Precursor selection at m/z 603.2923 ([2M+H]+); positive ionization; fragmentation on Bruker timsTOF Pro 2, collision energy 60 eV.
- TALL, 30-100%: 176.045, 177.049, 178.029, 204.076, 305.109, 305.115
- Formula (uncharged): C16H19N3O3
- Please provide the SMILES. CC(C)N(Cc1cnn(C)c1)C(=O)c1cccc(C(=O)O)c1
- Name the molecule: 3-{[(1-methyl-1H-pyrazol-4-yl)methyl](propan-2-yl)carbamoyl}benzoic acid
